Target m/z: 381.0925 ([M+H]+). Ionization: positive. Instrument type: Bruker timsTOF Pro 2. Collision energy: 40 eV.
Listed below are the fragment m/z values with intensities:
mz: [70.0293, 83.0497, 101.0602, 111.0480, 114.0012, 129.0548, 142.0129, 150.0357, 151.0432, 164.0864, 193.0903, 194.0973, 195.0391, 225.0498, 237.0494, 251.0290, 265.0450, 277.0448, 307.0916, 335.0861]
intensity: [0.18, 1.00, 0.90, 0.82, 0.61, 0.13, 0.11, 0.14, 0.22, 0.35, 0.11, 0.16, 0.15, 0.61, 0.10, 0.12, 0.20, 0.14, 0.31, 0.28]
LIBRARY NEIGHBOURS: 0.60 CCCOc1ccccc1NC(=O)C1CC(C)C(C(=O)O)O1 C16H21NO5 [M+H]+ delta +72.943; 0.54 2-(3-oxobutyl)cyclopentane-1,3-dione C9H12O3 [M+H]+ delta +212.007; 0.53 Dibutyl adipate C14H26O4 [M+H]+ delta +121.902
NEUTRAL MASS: 380.0842
CANDIDATE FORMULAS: C17H23ClF2OS2 (+1.4 ppm), C17H17FN2O5S (+2.6 ppm), C15H19F2O7P (+4.2 ppm), C19H18ClFO5 (+6.7 ppm), C15H17FN6OS2 (-9.8 ppm); 171 CHNOPSFCl formulas within 10 ppm
FORMULA: C17H17FN2O5S
RDBE: 10
GROUPS: carboxylic acid; amide; benzene ring; thiazole; aryl fluoride
SMILES: Cc1csc(Oc2ccc(NC(=O)C3CC(C)C(C(=O)O)O3)cc2F)n1
